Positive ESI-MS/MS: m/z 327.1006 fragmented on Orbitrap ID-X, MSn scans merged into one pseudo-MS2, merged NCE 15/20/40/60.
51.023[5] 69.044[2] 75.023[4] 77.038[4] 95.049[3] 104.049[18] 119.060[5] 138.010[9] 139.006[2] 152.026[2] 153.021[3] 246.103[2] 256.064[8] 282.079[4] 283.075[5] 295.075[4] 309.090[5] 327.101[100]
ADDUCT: [M+H]+
CANDIDATE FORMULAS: C17H15ClN4O (-0.4 ppm), C14H18N2O5S (-1.0 ppm), C11H16F2N2O7 (+2.3 ppm); 37 CHNOPSFCl formulas within 5 ppm
FORMULA: C17H15ClN4O
FRAGMENTS: 309.090 C17H14ClN4+, 295.075 C16H12ClN4+, 283.075 C15H12ClN4+, 77.038 C6H5+, 75.023 C6H3+
RDBE: 12
GROUPS: alcohol, benzene ring, aryl chloride
SMILES: OCCNc1nc(-c2ccccc2)nnc1-c1ccc(Cl)cc1
